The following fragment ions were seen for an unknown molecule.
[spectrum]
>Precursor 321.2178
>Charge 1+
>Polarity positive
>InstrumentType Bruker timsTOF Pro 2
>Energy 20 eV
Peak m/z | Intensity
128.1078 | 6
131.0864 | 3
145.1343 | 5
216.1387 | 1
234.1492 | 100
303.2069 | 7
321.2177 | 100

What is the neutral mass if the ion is [M+H]+? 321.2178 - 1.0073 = 320.2105 Da.
Formula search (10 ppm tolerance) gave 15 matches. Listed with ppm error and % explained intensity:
C11H28N8OS -0.5 ppm, 97%
C18H28N2O3 +1.7 ppm, 100%
C12H29N6O2P +4.9 ppm, 98%
C11H25FN8O2 +6.5 ppm, 98%
On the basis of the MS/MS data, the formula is C18H28N2O3 (+1.7 ppm; 6 rings and double bonds).
Breaking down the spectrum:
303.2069 C18H27N2O2+, loss of water (H2O)
234.1492 C14H20NO2+, loss of morpholine (C4H9NO)
145.1343 C7H17N2O+, loss of C11H12O2
128.1078 C7H14NO+, loss of C11H15NO2
The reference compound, CC(CNC(=O)C(CCCO)c1ccccc1)N1CCOCC1, has the formula C18H28N2O3.
